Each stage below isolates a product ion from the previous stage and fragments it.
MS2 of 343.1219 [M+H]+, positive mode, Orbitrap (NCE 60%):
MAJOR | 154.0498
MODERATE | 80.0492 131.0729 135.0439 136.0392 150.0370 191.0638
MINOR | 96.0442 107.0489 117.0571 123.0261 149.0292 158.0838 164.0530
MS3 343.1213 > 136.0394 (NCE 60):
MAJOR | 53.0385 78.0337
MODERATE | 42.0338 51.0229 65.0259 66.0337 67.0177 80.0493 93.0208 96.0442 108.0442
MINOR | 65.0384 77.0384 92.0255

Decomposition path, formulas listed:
C17H19N4O2S+ -(C10H13N3S)-> C7H6NO2+
Question: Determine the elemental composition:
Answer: C17H18N4O2S
Question: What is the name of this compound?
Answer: 1-methyl-N-{2-[5-(1-methyl-1H-pyrazol-4-yl)thiophen-2-yl]ethyl}-2-oxo-1,2-dihydropyridine-3-carboxamide
Question: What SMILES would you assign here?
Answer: n1cc(-c2ccc(CCNC(=O)c3cccn(C)c3=O)s2)cn1C
